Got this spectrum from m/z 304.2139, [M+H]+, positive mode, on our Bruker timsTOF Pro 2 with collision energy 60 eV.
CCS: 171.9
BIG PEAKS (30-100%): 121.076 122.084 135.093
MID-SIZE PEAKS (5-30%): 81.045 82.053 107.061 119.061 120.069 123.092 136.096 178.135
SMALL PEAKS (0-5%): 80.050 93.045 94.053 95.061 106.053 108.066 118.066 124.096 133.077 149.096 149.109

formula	C16H25N5O
smiles	CC(NCC1CCCn2ccnc21)c1nc(C(C)(C)C)no1
